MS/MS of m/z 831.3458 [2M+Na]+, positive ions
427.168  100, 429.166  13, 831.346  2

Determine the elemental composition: C21H26ClFN4O
Instrument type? Bruker timsTOF Pro 2
CE: 20 eV
Collision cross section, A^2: 278.2
